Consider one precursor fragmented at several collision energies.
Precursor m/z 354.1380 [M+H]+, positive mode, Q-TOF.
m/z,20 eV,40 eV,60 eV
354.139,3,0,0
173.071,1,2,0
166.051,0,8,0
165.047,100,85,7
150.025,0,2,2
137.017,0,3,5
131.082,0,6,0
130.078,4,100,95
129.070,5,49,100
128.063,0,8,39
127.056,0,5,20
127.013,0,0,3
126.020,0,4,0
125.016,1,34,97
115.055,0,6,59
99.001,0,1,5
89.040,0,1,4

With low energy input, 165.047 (C10H10Cl+) is the prominent product ion; with high energy input, 129.070 (C10H9+) is.
- Main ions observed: 165.047 C10H10Cl+, 130.078 C10H10+, 129.070 C10H9+, 128.063 C10H8+, 127.056 C10H7+, 125.016 C7H6Cl+, 115.055 C9H7+
- Formula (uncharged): C20H20ClN3O
- Deduced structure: Cc1cccn2c(=O)cc(CNC(c3ccc(Cl)cc3)C3CC3)nc12
